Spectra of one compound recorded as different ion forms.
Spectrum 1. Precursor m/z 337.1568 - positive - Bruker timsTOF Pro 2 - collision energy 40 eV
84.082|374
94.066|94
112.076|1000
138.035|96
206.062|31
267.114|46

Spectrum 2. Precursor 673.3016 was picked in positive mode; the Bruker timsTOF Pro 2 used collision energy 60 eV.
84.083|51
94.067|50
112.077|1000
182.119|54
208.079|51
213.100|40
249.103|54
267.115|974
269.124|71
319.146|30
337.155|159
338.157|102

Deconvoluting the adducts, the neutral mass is 336.1495 from 337.1568 as [M+H]+, 336.1472 from 673.3016 as [2M+H]+.
1. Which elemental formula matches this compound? C17H21FN2O4
2. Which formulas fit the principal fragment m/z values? from the [M+H]+ precursor, 267.114 C13H16FN2O3+, 206.062 C11H9FNO2+, 138.035 C7H5FNO+, 112.076 C6H10NO+, 84.082 C5H10N+
3. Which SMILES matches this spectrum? CC(C)C(=O)N1CCC(C(=O)Nc2ccc(C(=O)O)cc2F)CC1
